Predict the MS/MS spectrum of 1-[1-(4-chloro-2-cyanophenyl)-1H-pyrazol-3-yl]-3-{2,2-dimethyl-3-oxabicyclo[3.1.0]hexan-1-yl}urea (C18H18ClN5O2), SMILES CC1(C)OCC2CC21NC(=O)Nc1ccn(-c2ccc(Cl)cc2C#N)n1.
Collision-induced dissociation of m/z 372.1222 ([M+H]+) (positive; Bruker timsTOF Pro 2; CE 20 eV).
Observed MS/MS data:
93.0704 (I=0.036) C7H9+
98.0969 (I=0.033) C6H12N+
110.0968 (I=0.767) C7H12N+
111.0809 (I=0.161) C7H11O+
128.1074 (I=1.000) C7H14NO+
136.0764 (I=0.025) C8H10NO+
154.0871 (I=0.021) C8H12NO2+
219.0439 (I=0.415)
245.0232 (I=0.456) C11H6ClN4O+
262.0498 (I=0.088) C11H9ClN5O+
311.1063 (I=0.021) C17H16ClN4+
314.0808 (I=0.110) C15H13ClN5O+
342.1123 (I=0.149) C17H17ClN5O+
354.1124 (I=0.244) C18H17ClN5O+
372.1229 (I=0.745) C18H19ClN5O2+
